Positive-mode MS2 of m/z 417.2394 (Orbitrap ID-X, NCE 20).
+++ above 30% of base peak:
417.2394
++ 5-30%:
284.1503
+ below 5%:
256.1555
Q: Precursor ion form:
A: [M+H]+
Q: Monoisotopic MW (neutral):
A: 416.2325
Q: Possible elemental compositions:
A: C24H28N6O (-0.8 ppm), C22H38FO2PS (+1.7 ppm), C19H28F4N6 (+2.3 ppm), C21H29FN6O2 (-3.6 ppm), C19H38ClFO6 (-4.7 ppm); 45 CHNOPSFCl formulas within 5 ppm
Q: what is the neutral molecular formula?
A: C24H28N6O
Q: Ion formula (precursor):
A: C24H29N6O+
Q: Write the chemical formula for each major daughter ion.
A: 284.1503 C15H18N5O+, 256.1555 C14H18N5+
Q: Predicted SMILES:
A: Cc1cc(C)n(-c2ccnc(N3CCC(C(=O)N4CCc5ccccc5C4)CC3)n2)n1
Q: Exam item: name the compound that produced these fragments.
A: 2-{1-[4-(3,5-DIMETHYL-1H-PYRAZOL-1-YL)PYRIMIDIN-2-YL]PIPERIDINE-4-CARBONYL}-1,2,3,4-TETRAHYDROISOQUINOLINE
